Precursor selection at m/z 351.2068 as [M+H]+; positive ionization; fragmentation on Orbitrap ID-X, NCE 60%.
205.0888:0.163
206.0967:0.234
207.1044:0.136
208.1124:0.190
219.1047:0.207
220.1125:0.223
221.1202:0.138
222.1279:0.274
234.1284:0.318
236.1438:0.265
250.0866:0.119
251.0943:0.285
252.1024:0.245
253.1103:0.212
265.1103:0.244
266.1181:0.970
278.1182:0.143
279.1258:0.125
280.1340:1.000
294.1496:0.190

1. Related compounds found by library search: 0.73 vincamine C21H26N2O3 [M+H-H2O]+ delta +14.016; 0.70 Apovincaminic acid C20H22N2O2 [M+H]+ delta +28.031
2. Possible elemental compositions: C13H28FN6O2P (0.0 ppm), C22H26N2O2 (+0.3 ppm), C14H28ClFN6O (-0.5 ppm), C17H29F3N2S (-2.4 ppm); 18 CHNOPSFCl formulas within 5 ppm
3. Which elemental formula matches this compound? C22H26N2O2
4. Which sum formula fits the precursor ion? C22H27N2O2+
5. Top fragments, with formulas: 280.1340 C18H18NO2+; 266.1181 C17H16NO2+; 265.1103 C17H15NO2+; 252.1024 C16H14NO2+; 251.0943 C16H13NO2+; 236.1438 C17H18N+; 234.1284 C17H16N+; 222.1279 C16H16N+
6. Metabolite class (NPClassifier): Alkaloids / Tryptophan alkaloids
7. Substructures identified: ester; tertiary amine; benzene ring; indole; piperidine
8. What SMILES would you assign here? c12c3c4ccccc4n1C(C(=O)OCC)=CC1(CC)CCCN(CC3)C21
9. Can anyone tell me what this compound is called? vinpocetine
10. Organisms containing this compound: Catharanthus roseus
